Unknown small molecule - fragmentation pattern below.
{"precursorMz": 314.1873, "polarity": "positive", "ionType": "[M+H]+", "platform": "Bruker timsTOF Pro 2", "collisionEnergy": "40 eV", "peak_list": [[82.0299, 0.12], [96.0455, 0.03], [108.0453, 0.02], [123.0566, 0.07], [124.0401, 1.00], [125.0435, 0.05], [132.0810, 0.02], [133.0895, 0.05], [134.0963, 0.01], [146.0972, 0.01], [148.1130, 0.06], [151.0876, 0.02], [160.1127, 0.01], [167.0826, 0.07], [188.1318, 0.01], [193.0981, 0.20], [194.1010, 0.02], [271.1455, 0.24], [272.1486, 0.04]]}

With [M+H]+ as the ion type, we get M = 314.1873 - 1.0073 = 313.1800.
Within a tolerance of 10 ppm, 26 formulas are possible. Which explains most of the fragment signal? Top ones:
C15H24FN3O3 -0.5 ppm, 71%
C16H28NO3P -2.1 ppm, 56%
C17H28ClNO2 -2.7 ppm, 55%
C18H23N3O2 +3.2 ppm, 83%
C15H27N3O2S -7.6 ppm, 72%
best_formula=C18H23N3O2 ppm_error=+3.2 rdbe=9
Sub-formulas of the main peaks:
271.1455 C16H19N2O2+, loss of C2H5N
193.0981 C10H13N2O2+, loss of C8H11N
167.0826 C8H11N2O2+, loss of C10H13N
148.1130 C10H14N+, loss of C8H10N2O2
133.0895 C9H11N+, loss of C9H13N2O2
124.0401 C6H6NO2+, loss of C12H18N2
123.0566 C6H7N2O+, loss of C12H17NO
82.0299 C4H4NO+, loss of C14H20N2O
Structural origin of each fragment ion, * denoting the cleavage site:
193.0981 *CCN(CC*)C(=O)c1nc(C)oc1C
124.0401 *C(=O)c1nc(C)oc1C
This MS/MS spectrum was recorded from Cc1ccc(C)c(N2CCN(C(=O)c3nc(C)oc3C)CC2)c1, which has the formula C18H23N3O2.
